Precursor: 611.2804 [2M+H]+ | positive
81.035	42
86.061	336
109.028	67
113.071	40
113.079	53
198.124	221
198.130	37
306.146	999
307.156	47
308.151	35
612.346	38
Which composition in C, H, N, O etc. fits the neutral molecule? C15H19N3O4
Suggested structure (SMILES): CC(C)c1nnc(C2COCCN2C(=O)Cc2ccoc2)o1
Instrument: Bruker timsTOF Pro 2
CE: 20/40/60 eV combined
Collision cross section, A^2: 236.0
